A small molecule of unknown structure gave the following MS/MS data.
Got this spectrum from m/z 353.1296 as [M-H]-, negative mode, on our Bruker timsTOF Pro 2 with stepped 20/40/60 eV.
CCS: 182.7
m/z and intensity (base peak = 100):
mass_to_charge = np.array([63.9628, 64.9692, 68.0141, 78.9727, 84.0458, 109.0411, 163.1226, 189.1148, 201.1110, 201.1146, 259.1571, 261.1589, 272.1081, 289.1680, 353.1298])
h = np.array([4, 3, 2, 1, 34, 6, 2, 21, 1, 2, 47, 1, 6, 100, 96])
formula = C15H22N4O4S
smiles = Cc1nn(C)c(C)c1C1OCCC1CNS(=O)(=O)Cc1ccon1
name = 1-(1,2-oxazol-3-yl)-N-{[(2S,3R)-2-(1,3,5-trimethyl-1H-pyrazol-4-yl)oxolan-3-yl]methyl}methanesulfonamide
